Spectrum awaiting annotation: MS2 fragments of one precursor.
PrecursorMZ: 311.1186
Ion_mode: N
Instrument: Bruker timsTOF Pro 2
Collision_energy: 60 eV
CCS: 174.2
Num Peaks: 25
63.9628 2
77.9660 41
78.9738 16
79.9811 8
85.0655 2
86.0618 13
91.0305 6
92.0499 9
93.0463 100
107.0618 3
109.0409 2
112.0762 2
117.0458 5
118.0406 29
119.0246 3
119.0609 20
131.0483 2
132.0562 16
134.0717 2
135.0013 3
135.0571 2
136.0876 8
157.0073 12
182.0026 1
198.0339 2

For [M-H]- the neutral molecule weighs 311.1186 + 1.0073 = 312.1259.
10 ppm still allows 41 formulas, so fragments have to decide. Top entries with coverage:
C13H20N4O3S +0.8 ppm, 100%
C13H18ClFN6 -2.2 ppm, 92%
C14H21N2O4P +6.4 ppm, 86%
Anyone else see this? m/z 157.0073 fits C5H5N2O2S- from C13H20N4O3S but nothing from C13H18ClFN6.
Going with C13H20N4O3S here - most fragments fit it, +0.8 ppm off, RDBE 6.
Fragments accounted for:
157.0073 C5H5N2O2S-, loss of C8H14N2O
119.0609 C7H7N2-, loss of C6H12N2O3S
93.0463 C5H5N2-, loss of C8H14N2O3S
92.0499 C6H6N-, loss of C7H13N3O3S
86.0618 C4H8NO-, loss of C9H11N3O2S
78.9738 HNO2S-, loss of C13H18N3O
77.9660 NO2S-, loss of C13H19N3O
Pieces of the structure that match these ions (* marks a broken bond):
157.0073 *c1ncccc1S(N)(=O)=O
86.0618 *N(*)C(=O)C(C)C
78.9738 *S(N)(=O)=O
77.9660 *S(N)(=O)=O
So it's CC(C)C(=O)N1CCN(c2ncccc2S(N)(=O)=O)CC1, which fits C13H20N4O3S.
